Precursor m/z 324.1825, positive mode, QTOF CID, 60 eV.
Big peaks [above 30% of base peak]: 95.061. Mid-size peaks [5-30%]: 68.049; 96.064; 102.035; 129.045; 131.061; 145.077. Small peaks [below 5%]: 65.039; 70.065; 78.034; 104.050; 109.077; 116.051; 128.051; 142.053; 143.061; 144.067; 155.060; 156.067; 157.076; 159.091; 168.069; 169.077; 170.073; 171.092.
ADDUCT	[M+H]+
FORMULA	C18H21N5O
GROUPS	amide, aniline nitrogen, nitrile, benzene ring, pyrazole
SMILES	Cc1cnn(CC(=O)N2CCCN(c3ccc(C#N)cc3)CC2)c1
